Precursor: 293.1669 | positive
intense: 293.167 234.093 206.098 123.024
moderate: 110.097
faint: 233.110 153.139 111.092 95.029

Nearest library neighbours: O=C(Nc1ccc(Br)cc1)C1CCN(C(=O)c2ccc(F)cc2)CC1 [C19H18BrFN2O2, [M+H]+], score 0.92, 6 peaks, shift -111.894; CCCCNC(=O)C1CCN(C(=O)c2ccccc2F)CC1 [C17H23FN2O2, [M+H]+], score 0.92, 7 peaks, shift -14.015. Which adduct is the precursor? [M+H]+. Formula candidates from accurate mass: C13H22F2N2O3 (-0.8 ppm), C15H26ClFO2 (-3.1 ppm), C16H21FN2O2 (+3.1 ppm), C11H22ClFN6 (+6.1 ppm), C11H19F3N6 (-9.3 ppm); 15 CHNOPSFCl formulas within 10 ppm. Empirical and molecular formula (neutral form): C16H21FN2O2. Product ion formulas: 234.093 C13H13FNO2+; 206.098 C12H13FNO+; 153.139 C9H17N2+; 123.024 C7H4FO+; 110.097 C7H12N+. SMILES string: CCCNC(=O)C1CCN(C(=O)c2cccc(F)c2)CC1. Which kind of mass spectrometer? Bruker timsTOF Pro 2. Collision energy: 20 eV. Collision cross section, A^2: 169.7.
